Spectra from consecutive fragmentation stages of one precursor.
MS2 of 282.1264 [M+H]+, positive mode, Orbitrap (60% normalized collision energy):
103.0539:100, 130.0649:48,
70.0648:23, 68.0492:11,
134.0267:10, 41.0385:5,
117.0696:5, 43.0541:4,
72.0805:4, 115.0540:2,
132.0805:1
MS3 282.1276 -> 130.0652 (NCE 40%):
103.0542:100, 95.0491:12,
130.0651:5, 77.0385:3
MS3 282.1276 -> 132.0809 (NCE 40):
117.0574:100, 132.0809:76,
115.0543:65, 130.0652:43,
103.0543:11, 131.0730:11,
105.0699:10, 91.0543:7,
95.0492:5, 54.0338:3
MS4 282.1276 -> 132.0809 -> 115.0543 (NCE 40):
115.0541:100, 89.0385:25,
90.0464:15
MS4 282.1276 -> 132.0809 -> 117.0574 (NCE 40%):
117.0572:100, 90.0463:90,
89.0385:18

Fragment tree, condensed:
C13H20N3O2S+ -(C4H12N2O2S)-> C9H8N+
C13H20N3O2S+ -(C4H10N2O2S)-> C9H10N+ -(H3N)-> C9H7+
C13H20N3O2S+ -(C4H10N2O2S)-> C9H10N+ -(CH3)-> C8H7N+
Which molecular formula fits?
C13H19N3O2S
Which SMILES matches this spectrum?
NC1c2ccccc2CC1NS(=O)(=O)N1CCCC1
